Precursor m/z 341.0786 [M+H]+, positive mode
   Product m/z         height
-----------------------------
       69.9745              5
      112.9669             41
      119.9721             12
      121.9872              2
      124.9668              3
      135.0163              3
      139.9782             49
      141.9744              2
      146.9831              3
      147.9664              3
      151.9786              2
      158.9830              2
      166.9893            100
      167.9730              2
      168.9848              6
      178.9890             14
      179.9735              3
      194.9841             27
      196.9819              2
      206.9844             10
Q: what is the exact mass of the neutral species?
340.0705
Formulas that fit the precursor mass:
C12H15F3N2O4S (+2.5 ppm), C13H18ClFO7 (-3.5 ppm), C9H14ClF5N4O2 (-3.6 ppm), C9H19F2O9P (-6.3 ppm), C11H13N6O5P (+8.3 ppm); 117 CHNOPSFCl formulas within 10 ppm
Elemental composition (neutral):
C12H15F3N2O4S
SMILES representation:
CCOC(=O)c1nc(NC(=O)COC(C)C)sc1C(F)(F)F
Instrument:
Bruker timsTOF Pro 2
Which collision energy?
60 eV
CCS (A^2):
172.2
